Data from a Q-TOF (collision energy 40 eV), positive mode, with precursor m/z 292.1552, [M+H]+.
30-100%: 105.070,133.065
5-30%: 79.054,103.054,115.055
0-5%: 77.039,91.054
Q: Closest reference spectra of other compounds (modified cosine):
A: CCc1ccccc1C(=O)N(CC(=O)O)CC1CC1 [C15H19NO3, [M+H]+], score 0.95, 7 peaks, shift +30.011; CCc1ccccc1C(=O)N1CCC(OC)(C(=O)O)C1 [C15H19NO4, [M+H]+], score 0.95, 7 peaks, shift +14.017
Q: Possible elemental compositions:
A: C13H22FNO5 (-1.0 ppm), C16H21NO4 (+3.0 ppm), C10H22N5O3P (+6.5 ppm), C16H22ClN3 (-7.9 ppm), C9H18FN7O3 (+8.3 ppm); 18 CHNOPSFCl formulas within 10 ppm
Q: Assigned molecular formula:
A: C16H21NO4
Q: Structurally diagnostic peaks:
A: 91.054 = benzyl/tropylium, 77.039 = phenyl
Q: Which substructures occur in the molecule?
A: carboxylic acid, amide, benzene ring
Q: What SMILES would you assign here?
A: CCc1ccccc1C(=O)NCC1(C(=O)O)CCOCC1
